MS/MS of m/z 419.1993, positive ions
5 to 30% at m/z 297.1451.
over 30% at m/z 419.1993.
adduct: [M+H]+
candidate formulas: C12H28F2N8O4S (-0.5 ppm), C23H23FN6O (+0.7 ppm), C19H31FN2O5S (-4.2 ppm); 68 CHNOPSFCl formulas within 5 ppm
formula: C23H23FN6O
smiles: COc1nc(-c2cc(C)c(NC(C)c3ccc(F)cc3)nn2)ccc1-n1cnc(C)c1
instrument: Orbitrap ID-X
collision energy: 20% (normalized)
